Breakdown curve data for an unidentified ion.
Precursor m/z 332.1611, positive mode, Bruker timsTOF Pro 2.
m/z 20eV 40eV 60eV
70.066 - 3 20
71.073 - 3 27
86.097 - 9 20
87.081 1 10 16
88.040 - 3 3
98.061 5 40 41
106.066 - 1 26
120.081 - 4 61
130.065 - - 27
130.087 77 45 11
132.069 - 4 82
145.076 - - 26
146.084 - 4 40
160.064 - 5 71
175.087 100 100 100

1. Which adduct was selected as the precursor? [M+H]+
2. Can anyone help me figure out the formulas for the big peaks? 175.087 C10H11N2O+, 160.064 C9H8N2O+, 146.084 C9H10N2+, 145.076 C9H9N2+, 132.069 C8H8N2+, 130.087 C6H12NO2+, 130.065 C9H8N+, 106.066 C7H8N+
3. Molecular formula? C17H21N3O4
4. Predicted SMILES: COC(=O)NC(C(=O)Nc1cccc(-c2ncco2)c1C)C(C)C
